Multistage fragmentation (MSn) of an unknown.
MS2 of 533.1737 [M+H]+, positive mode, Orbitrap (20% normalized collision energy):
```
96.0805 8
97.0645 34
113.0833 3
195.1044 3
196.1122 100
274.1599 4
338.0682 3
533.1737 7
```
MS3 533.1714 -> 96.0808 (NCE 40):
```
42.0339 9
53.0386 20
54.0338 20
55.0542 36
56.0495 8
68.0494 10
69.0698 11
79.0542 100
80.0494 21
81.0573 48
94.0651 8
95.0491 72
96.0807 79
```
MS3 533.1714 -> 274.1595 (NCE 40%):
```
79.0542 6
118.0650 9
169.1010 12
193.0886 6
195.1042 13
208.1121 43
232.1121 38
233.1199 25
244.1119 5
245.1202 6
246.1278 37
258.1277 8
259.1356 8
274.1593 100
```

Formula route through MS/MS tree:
C27H28F3N2O4S+ -(C21H18F3NO4S)-> C6H10N+
C27H28F3N2O4S+ -(C7H8F3NO4S)-> C20H20N+
- Elemental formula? C27H27F3N2O4S
- Identify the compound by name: SMAP-2
- Deduced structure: c12ccccc1CCc1ccccc1N2C1CCCC(NS(=O)(=O)c2ccc(OC(F)(F)F)cc2)C1O
